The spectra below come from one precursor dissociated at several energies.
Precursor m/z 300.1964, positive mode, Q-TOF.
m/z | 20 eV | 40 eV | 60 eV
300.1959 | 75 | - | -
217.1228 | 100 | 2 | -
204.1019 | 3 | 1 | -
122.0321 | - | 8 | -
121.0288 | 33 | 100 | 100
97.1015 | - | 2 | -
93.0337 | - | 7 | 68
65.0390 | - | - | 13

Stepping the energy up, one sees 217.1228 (C14H17O2+) lose its lead to 121.0288 (C7H5O2+).
Precursor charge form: [M+H-NH3]+
For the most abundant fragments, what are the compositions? 217.1228 C14H17O2+; 121.0288 C7H5O2+; 93.0337 C6H5O+; 65.0390 C5H5+
Molecular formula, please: C19H28N2O2
Structure, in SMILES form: NC(CNC(=O)c1ccc(OCC2CCCCC2)cc1)C1CC1
Name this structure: N-(2-amino-2-cyclopropylethyl)-4-(cyclohexylmethoxy)benzamide
